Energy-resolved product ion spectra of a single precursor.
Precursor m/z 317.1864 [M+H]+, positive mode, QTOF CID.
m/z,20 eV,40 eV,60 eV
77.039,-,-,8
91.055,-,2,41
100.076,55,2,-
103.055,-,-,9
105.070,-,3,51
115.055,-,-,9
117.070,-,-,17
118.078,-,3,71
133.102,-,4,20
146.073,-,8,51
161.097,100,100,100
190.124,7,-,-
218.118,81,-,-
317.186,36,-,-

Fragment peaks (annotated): 218.118 C13H16NO2+; 161.097 C11H13O+; 146.073 C10H10O+; 133.102 C10H13+; 118.078 C9H10+; 117.070 C9H9+; 100.076 C5H10NO+
Best-fit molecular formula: C18H24N2O3
Suggested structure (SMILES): C1CN(C(=O)CNC(=O)c2ccc(C(C)(C)C)cc2)C12COC2
